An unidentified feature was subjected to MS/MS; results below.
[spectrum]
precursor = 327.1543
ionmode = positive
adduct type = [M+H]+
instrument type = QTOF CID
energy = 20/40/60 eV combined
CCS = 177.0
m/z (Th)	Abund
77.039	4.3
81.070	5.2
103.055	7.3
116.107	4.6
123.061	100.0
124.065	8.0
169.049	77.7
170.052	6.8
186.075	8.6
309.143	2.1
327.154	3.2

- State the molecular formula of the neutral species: C16H23FN2O2S
- Proposed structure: CSCc1cc(F)ccc1CNC(=O)NCC1CCC(O)C1
